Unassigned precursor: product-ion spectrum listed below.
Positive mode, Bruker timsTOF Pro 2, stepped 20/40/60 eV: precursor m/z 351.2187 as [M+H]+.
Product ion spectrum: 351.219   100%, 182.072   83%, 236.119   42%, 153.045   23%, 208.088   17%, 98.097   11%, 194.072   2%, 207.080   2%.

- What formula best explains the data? C21H26N4O
- Enter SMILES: O(CCN1CCCC1)C1CCN(c2cc(C#N)c3ccccc3n2)CC1
